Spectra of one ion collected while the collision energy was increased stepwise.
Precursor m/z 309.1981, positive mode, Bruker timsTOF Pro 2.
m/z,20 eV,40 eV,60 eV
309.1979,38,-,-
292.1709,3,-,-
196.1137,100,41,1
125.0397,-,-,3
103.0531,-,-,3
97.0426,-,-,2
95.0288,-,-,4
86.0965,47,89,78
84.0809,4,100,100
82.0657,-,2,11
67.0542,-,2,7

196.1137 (C11H15FNO+) dominates at low energy and 84.0809 (C5H10N+) at high energy.
Adduct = [M+H]+
Fragments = 196.1137 C11H15FNO+, 86.0965 C5H12N+, 84.0809 C5H10N+, 82.0657 C5H8N+
Formula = C17H25FN2O2
Smiles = CC(C)CC(N)C(=O)N1CCC(Oc2ccc(F)cc2)CC1
